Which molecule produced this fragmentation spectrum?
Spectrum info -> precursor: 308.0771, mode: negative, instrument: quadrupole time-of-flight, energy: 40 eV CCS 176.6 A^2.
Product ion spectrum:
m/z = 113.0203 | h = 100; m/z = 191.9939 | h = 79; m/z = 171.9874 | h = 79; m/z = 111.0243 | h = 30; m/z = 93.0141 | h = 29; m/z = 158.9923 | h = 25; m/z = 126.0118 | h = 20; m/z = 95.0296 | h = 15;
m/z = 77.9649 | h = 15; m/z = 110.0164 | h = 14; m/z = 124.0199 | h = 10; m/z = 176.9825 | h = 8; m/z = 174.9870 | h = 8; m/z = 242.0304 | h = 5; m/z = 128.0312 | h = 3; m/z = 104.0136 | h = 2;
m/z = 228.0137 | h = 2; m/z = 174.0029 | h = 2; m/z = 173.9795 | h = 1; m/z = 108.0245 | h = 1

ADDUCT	[M-H]-
FORMULA	C12H17F2NO4S
SMILES	COCCC(C)(O)CNS(=O)(=O)c1ccc(F)cc1F
